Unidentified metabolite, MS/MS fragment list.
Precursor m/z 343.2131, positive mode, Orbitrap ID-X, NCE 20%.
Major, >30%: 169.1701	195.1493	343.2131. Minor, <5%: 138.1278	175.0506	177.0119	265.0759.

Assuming [M+H]+, what neutral mass results? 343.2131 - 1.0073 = 342.2058 Da.
Searched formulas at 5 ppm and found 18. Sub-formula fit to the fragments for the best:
C10H28FN8O2P +0.4 ppm, 94%
C19H26N4O2 +0.7 ppm, 94%
C16H27FN4O3 -2.6 ppm, 92%
C17H31N2O3P -4.1 ppm, 92%
C18H31ClN2O2 -4.6 ppm, 92%
Result: C19H26N4O2 (+0.7 ppm, RDBE 9). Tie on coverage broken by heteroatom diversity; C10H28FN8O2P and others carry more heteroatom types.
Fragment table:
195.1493 C11H19N2O+, loss of C8H8N2O
169.1701 C10H21N2+, loss of C9H6N2O2
138.1278 C9H16N+, loss of C10H11N3O2
Substructure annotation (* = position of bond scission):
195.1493 *C(=O)N1CCCC2(CCN(C)CC2)C1
169.1701 *N1CCCC2(CCN(C)CC2)C1
The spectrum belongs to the C19H26N4O2 compound Cc1nc2c(NC(=O)N3CCCC4(CCN(C)CC4)C3)cccc2o1.
